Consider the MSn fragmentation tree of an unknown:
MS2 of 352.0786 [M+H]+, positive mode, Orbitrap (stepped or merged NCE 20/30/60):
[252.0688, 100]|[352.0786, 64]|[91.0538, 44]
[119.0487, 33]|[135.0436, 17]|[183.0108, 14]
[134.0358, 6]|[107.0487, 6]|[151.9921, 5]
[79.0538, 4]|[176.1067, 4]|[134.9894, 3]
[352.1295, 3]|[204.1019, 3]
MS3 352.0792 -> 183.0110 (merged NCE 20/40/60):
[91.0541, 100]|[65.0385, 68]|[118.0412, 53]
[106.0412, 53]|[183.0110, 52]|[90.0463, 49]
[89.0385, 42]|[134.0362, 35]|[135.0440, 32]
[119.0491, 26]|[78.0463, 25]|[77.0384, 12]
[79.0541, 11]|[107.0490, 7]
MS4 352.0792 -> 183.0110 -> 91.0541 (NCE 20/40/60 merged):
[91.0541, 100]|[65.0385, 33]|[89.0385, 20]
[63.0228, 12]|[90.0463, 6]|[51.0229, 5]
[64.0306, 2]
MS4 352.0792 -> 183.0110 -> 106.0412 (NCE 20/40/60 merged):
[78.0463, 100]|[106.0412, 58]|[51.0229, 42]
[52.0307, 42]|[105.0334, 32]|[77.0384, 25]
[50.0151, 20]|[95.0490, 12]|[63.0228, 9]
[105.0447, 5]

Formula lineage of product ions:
C15H18N3O3S2+ -(C7H11N3S)-> C8H7O3S+ -(CO3S)-> C7H7+
1. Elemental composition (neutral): C15H17N3O3S2
2. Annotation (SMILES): Cc1ccc(C(=O)Nc2nccs2)cc1S(=O)(=O)N1CCCC1
